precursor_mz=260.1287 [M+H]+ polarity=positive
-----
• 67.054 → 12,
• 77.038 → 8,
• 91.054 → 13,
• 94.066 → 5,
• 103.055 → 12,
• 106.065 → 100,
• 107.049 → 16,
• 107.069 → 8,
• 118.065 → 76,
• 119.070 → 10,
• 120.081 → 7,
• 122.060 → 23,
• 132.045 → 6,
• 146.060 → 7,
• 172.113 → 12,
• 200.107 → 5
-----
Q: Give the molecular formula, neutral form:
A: C15H17NO3
Q: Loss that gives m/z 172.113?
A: C3H4O3
Q: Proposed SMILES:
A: O=C(O)CCc1ccc(NC(=O)C2CC=CC2)cc1
Q: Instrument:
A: Bruker timsTOF Pro 2
Q: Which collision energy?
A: 40 eV
Q: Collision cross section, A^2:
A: 163.8
